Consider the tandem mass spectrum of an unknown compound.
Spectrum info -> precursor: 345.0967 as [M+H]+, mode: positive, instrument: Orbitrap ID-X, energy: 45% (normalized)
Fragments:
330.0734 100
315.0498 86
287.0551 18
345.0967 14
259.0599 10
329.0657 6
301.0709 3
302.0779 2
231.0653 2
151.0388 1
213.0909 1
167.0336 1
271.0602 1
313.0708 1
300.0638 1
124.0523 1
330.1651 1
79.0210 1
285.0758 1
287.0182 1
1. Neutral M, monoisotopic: 344.0896
2. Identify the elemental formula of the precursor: C18H17O7+
3. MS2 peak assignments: 330.0734 C17H14O7+; 315.0498 C16H11O7+; 287.0551 C15H11O6+
4. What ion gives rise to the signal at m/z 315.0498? C16H11O7+
5. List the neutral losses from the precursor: CH3 (a methyl radical) to 330.0734
6. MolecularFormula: C18H16O7
7. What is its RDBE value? 11
8. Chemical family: Phenylpropanoids and polyketides / Flavonoids
9. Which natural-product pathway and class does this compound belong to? Shikimates and Phenylpropanoids > Flavonoids
10. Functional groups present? phenol; methoxy; benzene ring
11. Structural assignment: COc1cc(O)c2c(=O)c(OC)c(-c3ccc(OC)c(O)c3)oc2c1
12. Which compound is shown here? Ayanin
13. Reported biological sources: Melicope semecarpifolia, Kaempferia parviflora, Heliotropium chenopodiaceum and 4 more
